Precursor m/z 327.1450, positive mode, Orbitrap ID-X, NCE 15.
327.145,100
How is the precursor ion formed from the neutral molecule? [M+H]+
Mass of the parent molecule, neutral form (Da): 326.1379
Neutral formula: C17H18N4O3
Propose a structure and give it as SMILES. CC(=O)c1ccc(NC(=O)c2cc(N3CCOCC3)ncn2)cc1
